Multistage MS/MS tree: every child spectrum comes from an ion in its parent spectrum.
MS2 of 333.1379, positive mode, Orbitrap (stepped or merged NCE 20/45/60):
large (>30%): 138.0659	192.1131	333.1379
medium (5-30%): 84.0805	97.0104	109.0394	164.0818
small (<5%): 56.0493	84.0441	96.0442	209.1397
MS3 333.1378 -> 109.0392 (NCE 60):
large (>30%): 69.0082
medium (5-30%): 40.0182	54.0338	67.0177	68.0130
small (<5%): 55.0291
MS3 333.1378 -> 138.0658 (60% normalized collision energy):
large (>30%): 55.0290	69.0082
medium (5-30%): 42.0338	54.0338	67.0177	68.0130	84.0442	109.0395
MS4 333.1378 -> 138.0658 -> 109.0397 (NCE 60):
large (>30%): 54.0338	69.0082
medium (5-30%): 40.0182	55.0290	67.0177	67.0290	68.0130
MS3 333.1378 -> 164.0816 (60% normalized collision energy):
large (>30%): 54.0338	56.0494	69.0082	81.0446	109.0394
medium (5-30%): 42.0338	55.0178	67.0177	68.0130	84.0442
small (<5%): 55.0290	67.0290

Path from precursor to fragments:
C16H21N4O2S+ -(C11H16N2OS)-> C5H5N2O+
C16H21N4O2S+ -(C10H13NOS)-> C6H8N3O+ -(CH3N)-> C5H5N2O+
C16H21N4O2S+ -(C8H11NOS)-> C8H10N3O+
1. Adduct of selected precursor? [M+H]+
2. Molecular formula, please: C16H20N4O2S
3. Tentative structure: Cc1cc(=O)nc(N2CCC(NC(=O)Cc3cccs3)CC2)[nH]1
